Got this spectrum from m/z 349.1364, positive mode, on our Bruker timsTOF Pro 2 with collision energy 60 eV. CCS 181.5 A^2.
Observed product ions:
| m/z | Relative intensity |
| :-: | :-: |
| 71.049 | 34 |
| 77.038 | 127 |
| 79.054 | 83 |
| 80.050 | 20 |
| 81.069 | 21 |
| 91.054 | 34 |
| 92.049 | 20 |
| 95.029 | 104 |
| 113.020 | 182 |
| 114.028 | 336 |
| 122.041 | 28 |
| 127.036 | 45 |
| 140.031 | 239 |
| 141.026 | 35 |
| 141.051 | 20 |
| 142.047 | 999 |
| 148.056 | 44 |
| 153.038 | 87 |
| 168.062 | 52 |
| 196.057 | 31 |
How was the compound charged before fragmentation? [M+H]+. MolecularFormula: C18H18F2N2O3. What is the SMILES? C#CC(NC(=O)C1CC(=O)N(c2ccc(F)c(F)c2)C1)C1CCCO1.
